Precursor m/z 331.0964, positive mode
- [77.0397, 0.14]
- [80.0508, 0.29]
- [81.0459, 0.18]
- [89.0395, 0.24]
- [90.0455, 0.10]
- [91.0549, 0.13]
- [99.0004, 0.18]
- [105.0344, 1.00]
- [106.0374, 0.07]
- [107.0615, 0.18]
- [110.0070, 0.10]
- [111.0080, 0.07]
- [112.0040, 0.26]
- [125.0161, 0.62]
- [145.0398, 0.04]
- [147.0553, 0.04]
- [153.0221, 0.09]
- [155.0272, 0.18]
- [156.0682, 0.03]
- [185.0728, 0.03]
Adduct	[M+H]+
Formula	C16H15ClN4O2
Diagnostic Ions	125.0161 = chlorobenzyl, 91.0549 = benzyl/tropylium, 77.0397 = phenyl
Smiles	COc1cccc(Cc2noc(C3(n4cccn4)CC3)n2)c1Cl
Name	3-[(2-chloro-3-methoxyphenyl)methyl]-5-[1-(1H-pyrazol-1-yl)cyclopropyl]-1,2,4-oxadiazole
Instrument	Bruker timsTOF Pro 2
Collision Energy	60 eV
Ccs	172.3
